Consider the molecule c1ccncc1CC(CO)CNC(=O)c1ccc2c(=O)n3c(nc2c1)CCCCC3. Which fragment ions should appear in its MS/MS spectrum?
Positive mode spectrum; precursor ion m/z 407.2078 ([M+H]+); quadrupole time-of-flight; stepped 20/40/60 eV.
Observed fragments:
241.0978:100 407.2085:97 96.0812:39 213.1027:12 132.0810:4 117.0581:3 79.0545:2 389.1962:2 94.0657:2 69.0704:2
Collision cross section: 201.9
